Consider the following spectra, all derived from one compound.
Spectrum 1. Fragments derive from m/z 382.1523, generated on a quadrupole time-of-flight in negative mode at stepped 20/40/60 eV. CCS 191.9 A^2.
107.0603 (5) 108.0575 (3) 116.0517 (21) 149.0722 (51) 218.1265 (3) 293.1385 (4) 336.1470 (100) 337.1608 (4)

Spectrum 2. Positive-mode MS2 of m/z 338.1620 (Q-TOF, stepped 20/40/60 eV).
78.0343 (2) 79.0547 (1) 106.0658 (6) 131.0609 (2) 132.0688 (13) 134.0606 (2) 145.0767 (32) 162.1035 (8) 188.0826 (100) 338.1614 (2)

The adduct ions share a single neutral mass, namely 337.1541 from 382.1523 as [M+HCOO]-, 337.1547 from 338.1620 as [M+H]+.
- Based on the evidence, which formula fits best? C18H19N5O2
- What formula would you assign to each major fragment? from the [M+H]+ precursor, 188.0826 C10H10N3O+, 162.1035 C9H12N3+, 145.0767 C9H9N2+, 132.0688 C8H8N2+, 106.0658 C7H8N+
- SMILES: NC(=O)C(NC(=O)NCCc1cn2ccccc2n1)c1ccccc1
